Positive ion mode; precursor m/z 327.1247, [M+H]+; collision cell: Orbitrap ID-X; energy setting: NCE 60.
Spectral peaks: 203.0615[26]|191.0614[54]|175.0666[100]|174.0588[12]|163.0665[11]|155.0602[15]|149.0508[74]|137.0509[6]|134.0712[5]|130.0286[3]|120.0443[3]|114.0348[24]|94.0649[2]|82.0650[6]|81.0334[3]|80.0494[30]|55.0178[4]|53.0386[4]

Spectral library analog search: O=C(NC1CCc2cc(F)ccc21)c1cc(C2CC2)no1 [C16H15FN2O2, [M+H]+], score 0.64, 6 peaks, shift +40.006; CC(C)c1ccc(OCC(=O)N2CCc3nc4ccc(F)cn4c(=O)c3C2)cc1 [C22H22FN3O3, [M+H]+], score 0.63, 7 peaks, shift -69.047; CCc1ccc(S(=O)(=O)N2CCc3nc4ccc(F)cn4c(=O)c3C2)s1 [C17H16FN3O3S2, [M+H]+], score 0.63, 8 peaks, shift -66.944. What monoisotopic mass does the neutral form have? 326.1179. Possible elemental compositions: C17H23FOS2 (0.0 ppm), C17H15FN4O2 (-1.5 ppm), C16H19FO6 (+2.6 ppm), C14H24F2O2S2 (-3.5 ppm); 31 CHNOPSFCl formulas within 5 ppm. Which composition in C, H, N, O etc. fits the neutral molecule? C17H15FN4O2. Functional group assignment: amide, pyridine, pyrimidine, aryl fluoride. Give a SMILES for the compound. O=C(Cn1cccc1)N1CCc2nc3ccc(F)cn3c(=O)c2C1.
